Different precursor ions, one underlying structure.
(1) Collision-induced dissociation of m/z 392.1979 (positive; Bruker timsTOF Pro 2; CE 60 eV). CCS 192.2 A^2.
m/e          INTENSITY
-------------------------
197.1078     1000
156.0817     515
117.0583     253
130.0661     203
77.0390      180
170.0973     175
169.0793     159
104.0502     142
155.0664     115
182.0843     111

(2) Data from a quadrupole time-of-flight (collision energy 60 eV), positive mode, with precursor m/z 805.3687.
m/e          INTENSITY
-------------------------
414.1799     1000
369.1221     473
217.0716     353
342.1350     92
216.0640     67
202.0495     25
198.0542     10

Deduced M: 391.1906 from 392.1979 as [M+H]+, 391.1897 from 805.3687 as [2M+Na]+.
{"formula": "C23H25N3O3", "fragments": "from the [2M+Na]+ precursor, 414.1799 C23H25N3NaO3+, 369.1221 C21H18N2NaO3+, 216.0640 C10H11NNaO3+", "smiles": "COc1cccc(C(=O)N(C)C)c1OCc1nn(-c2ccccc2)c2c1CCC2"}
